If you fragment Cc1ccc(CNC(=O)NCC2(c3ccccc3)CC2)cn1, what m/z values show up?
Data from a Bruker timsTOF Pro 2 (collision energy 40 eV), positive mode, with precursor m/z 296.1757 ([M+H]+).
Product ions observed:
**abundant** 149.072
**less abundant** 107.074; 106.066
**low abundance** 123.093
Ion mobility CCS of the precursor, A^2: 167.3
